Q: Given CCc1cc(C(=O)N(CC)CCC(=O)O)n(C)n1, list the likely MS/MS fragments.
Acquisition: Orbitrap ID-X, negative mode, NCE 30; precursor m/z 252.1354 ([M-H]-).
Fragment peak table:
**S [over 30%]** 54.0344 [C3H4N-]	109.0766 [C6H9N2-]	180.1135 [C9H14N3O-]
**M [5 to 30%]** 153.0663
